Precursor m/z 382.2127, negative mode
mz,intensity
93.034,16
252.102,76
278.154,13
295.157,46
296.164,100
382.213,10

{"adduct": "[M-H]-", "candidate_formulas": "C14H33N5O5S (-0.7 ppm), C19H33ClF3NO (-0.8 ppm), C15H26FN9O2 (+1.6 ppm), C22H29N3O3 (-2.4 ppm), C16H34ClN3O5 (+3.3 ppm); 23 CHNOPSFCl formulas within 5 ppm", "formula": "C22H29N3O3", "fragments": "296.164 C19H22NO2-, 295.157 C19H21NO2-, 278.154 C19H20NO-, 252.102 C16H14NO2-, 93.034 C6H5O-", "groups": "amide, benzene ring", "smiles": "CC(Oc1ccc(C(=O)Nc2c(C(C)C)cccc2C(C)C)cc1)C(=O)NN", "instrument": "Orbitrap ID-X", "collision_energy": "NCE 30"}
